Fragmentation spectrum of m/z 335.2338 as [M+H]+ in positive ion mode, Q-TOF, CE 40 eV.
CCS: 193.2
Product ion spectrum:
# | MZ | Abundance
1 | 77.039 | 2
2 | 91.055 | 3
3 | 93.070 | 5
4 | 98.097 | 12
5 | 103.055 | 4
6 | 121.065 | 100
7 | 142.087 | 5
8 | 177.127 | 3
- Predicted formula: C19H30N2O3
- Functional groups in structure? alcohol, urea, benzene ring, pyrrolidine
- What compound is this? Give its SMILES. CC(C)COc1ccc(C(C)NC(=O)N2CCC(C(C)O)C2)cc1
